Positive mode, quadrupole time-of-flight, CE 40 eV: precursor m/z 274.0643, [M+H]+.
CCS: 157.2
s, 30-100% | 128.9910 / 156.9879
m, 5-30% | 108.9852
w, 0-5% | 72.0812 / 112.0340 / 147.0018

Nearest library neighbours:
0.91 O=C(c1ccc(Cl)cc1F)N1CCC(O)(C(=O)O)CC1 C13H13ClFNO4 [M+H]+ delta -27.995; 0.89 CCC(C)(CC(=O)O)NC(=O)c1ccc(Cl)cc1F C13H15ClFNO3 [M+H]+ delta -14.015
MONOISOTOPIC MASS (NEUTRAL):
273.0568
Neutral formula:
C12H13ClFNO3
Identify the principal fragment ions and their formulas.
128.9910 C6H3ClF+
Proposed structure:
CCC(C(=O)O)N(C)C(=O)c1ccc(Cl)c(F)c1
